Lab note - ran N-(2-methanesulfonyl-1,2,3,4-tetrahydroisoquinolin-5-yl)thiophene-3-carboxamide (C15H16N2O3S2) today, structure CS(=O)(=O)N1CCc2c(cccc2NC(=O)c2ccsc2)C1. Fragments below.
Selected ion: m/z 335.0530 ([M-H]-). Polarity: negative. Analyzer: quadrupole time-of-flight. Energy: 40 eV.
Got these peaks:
strong (>30%): 93.996 [CH4NO2S-] 255.059 [C14H11N2OS-]
medium (5-30%): 78.973 [HNO2S-] 78.986 [CH3O2S-]
weak (<5%): 107.060 335.053 [C15H15N2O3S2-]
Ion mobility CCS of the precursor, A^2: 186.4
